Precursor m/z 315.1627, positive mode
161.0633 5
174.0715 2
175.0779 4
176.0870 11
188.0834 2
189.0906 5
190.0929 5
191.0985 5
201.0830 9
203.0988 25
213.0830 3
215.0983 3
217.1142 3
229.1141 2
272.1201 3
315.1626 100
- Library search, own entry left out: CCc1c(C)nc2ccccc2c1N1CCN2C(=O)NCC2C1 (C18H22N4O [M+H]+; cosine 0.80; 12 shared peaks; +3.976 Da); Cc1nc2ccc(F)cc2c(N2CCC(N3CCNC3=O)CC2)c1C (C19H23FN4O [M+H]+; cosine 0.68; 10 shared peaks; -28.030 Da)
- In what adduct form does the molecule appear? [M+H]+
- MONOISOTOPIC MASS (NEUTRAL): 314.1543
- Neutral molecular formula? C17H19FN4O
- What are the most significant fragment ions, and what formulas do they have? 203.0988 C12H12FN2+; 201.0830 C12H10FN2+; 191.0985 C11H12FN2+; 176.0870 C11H11FN+; 161.0633 C10H8FN+
- SMILES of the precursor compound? Cc1nc2ccc(F)cc2c(N2CCN3C(=O)NCC3C2)c1C
- Instrument: Bruker timsTOF Pro 2
- CE: stepped 20/40/60 eV
- CCS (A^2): 173.6
